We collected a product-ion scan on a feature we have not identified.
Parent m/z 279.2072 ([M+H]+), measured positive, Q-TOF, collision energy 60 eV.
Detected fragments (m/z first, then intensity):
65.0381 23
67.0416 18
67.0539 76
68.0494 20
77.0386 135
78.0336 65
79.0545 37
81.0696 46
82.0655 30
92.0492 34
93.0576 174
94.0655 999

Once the [M+H]+ adduct is accounted for, M = 279.2072 - 1.0073 = 278.1999 Da.
7 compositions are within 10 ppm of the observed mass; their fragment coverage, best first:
C16H26N2O2 +1.8 ppm, 100%
C9H23FN8O +7.3 ppm, 22%
C9H26N8S -0.7 ppm, 11%
C14H31O3P -4.2 ppm, 0%
Best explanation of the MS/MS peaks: C16H26N2O2 (+1.8 ppm, RDBE 5).
Top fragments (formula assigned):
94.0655 C6H8N+, loss of C10H19NO2
93.0576 C6H7N+, loss of C10H20NO2
81.0696 C6H9+, loss of C10H18N2O2
79.0545 C6H7+, loss of C10H20N2O2
78.0336 C5H4N+, loss of C11H23NO2
77.0386 C6H5+, loss of C10H22N2O2
67.0539 C5H7+, loss of C11H20N2O2
Fragment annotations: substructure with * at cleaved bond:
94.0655 *CCc1ccc[nH]1
93.0576 *CCc1ccc[nH]1
78.0336 *Cc1ccc[nH]1
Hit: 2-cyclooctyl-2-hydroxy-N-[2-(1H-pyrrol-2-yl)ethyl]acetamide, C16H26N2O2, O=C(NCCc1ccc[nH]1)C(O)C1CCCCCCC1
